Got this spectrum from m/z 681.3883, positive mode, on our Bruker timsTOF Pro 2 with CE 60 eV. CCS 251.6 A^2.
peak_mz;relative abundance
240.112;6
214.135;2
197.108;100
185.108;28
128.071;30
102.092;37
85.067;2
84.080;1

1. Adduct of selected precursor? [2M+H]+
2. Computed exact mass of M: 340.1899
3. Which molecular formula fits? C19H24N4O2
4. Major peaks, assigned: 240.112 C14H14N3O+, 197.108 C13H13N2+, 185.108 C12H13N2+, 128.071 C6H10NO2+, 102.092 C5H12NO+
5. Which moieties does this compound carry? alcohol; urea; benzene ring; pyrrolidine; pyrazole
6. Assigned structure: O=C(NCc1ccc(-n2ccc(C3CC3)n2)cc1)N1CCCC1CO
